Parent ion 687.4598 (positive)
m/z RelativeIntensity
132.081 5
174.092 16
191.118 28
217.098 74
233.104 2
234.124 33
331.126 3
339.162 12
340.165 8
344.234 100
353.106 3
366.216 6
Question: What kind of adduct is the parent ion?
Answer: [2M+H]+
Question: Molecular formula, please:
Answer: C20H29N3O2
Question: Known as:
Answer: N-cyclooctyl-5-acetamido-1,2,3,4-tetrahydroisoquinoline-2-carboxamide
Question: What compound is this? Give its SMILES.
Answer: CC(=O)Nc1cccc2c1CCN(C(=O)NC1CCCCCCC1)C2
Question: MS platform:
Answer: Bruker timsTOF Pro 2
Question: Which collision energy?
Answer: 20/40/60 eV combined
Question: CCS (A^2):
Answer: 261.1
